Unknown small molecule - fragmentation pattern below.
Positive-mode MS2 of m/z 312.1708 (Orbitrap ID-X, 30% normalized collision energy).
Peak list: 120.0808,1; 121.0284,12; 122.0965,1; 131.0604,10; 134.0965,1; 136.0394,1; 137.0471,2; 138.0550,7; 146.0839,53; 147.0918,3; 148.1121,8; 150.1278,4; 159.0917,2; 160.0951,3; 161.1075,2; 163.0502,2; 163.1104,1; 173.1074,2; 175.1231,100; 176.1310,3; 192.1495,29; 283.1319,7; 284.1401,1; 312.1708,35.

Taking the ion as [M+H]+, the neutral mass is 312.1708 - 1.0073 = 311.1635 Da.
How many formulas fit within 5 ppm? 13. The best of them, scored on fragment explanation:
C18H21N3O2 +0.5 ppm, 99%
C11H21N9S -1.7 ppm, 90%
C8H19F2N9O2 +1.8 ppm, 86%
C15H22FN3O3 -3.2 ppm, 96%
C13H22ClN7 +3.2 ppm, 87%
Tie-break: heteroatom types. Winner C18H21N3O2 (+0.5 ppm, RDBE 10); runner-up C15H22FN3O3 needs more element kinds.
Peak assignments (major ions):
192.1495 C11H18N3+, loss of C7H4O2
175.1231 C11H15N2+, loss of C7H7NO2
146.0839 C9H10N2+, loss of C9H12NO2
131.0604 C8H7N2+, loss of C10H15NO2
121.0284 C7H5O2+, loss of C11H17N3
Structural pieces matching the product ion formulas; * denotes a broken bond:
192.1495 *NN=Cc1ccc(N(CC)CC)cc1
175.1231 *N=Cc1ccc(N(CC)CC)cc1
121.0284 *C(=O)c1ccc(O)cc1
The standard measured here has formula C18H21N3O2 and structure CCN(CC)c1ccc(C=NNC(=O)c2ccc(O)cc2)cc1.
Structural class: Benzene and substituted derivatives / Benzoic acids and derivatives
